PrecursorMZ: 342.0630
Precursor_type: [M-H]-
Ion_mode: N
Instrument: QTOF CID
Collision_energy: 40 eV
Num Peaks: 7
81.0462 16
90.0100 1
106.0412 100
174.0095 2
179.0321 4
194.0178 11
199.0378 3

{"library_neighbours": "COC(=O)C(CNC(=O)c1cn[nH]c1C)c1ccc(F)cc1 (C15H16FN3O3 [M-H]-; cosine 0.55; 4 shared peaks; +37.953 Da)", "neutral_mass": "343.0699", "candidate_formulas": "C15H13ClF3N3O (+1.0 ppm), C8H16ClFN7O3P (-6.4 ppm), C10H14ClN9OS (-8.1 ppm); 91 CHNOPSFCl formulas within 10 ppm", "formula": "C15H13ClF3N3O", "smiles": "c1n[nH]c(C)c1C(=O)NC1(c2cc(C(F)(F)F)ccc2Cl)CC1", "name": "N-{1-[2-chloro-5-(trifluoromethyl)phenyl]cyclopropyl}-5-methyl-1H-pyrazole-4-carboxamide"}
